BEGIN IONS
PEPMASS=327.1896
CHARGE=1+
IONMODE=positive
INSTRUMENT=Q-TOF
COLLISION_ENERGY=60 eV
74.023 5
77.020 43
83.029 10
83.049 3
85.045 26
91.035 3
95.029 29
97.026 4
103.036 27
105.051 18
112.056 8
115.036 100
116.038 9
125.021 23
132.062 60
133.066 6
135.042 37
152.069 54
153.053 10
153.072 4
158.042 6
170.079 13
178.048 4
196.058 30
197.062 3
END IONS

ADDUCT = [M+H]+
FORMULA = C14H25F3N2O3
GROUPS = alcohol; methoxy; urea; piperidine; trifluoromethyl
SMILES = COCCC(NC(=O)N1CCC(O)(C(F)(F)F)CC1)C(C)C
